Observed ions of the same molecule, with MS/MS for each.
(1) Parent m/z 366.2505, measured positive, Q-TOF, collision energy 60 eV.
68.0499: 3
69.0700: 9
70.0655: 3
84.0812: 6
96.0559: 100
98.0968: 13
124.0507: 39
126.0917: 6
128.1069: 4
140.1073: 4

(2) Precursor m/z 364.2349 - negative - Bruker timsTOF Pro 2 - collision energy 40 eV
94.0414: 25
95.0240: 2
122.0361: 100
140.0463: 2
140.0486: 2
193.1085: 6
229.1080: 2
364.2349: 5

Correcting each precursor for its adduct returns 365.2432 from 366.2505 as [M+H]+; 365.2422 from 364.2349 as [M-H]-.
What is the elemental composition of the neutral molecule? C18H31N5O3. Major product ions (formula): from the [M-H]- precursor, 193.1085 C9H13N4O-, 122.0361 C5H4N3O-, 94.0414 C4H4N3-. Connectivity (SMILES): CCC(C)(O)CN1CC2(C1)CN(C(=O)CCc1nnc[nH]1)CC(C)(C)O2.
